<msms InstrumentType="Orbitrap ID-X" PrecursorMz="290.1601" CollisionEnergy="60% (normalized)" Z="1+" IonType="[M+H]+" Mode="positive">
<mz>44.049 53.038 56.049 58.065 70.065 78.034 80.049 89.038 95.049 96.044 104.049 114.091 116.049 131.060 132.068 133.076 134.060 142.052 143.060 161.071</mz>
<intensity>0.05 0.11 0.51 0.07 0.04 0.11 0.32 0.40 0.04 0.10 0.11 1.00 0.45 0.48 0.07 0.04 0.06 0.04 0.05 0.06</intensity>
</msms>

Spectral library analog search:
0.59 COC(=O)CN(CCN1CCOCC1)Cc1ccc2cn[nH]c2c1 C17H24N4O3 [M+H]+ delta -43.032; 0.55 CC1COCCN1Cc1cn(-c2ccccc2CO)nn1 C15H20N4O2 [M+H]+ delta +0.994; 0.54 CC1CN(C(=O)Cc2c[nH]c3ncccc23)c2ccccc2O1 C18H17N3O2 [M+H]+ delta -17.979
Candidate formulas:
C9H20ClN9 (-0.7 ppm), C9H19F4N5O (+0.9 ppm), C13H23NO6 (+1.0 ppm), C14H27NOS2 (-2.0 ppm), C14H19N5O2 (-3.6 ppm); 7 CHNOPSFCl formulas within 5 ppm
Give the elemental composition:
C14H19N5O2
What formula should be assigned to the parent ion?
C14H20N5O2+
Which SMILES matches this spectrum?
CC1COCCN1Cc1cn(-c2ccnc(CO)c2)nn1
